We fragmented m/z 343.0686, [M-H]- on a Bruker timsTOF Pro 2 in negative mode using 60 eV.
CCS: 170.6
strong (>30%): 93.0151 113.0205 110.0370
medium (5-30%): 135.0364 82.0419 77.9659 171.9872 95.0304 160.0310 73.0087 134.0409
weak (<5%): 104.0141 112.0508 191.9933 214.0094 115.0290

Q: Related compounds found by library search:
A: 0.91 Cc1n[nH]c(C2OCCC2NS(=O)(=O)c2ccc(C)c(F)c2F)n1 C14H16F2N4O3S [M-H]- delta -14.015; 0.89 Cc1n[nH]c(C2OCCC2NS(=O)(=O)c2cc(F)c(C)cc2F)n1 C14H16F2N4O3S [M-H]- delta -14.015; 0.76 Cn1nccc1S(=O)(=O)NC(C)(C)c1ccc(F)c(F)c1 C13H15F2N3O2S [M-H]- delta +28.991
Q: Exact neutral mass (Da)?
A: 344.0755
Q: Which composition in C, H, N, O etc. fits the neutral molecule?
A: C13H14F2N4O3S
Q: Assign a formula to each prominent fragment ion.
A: 113.0205 C6H3F2-, 93.0151 C6H2F-, 77.9659 NO2S-
Q: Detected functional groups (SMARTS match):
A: sulfonamide; benzene ring; aryl fluoride
Q: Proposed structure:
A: c1(C)n[nH]c(C2OCCC2NS(=O)(=O)c2ccc(F)cc2F)n1
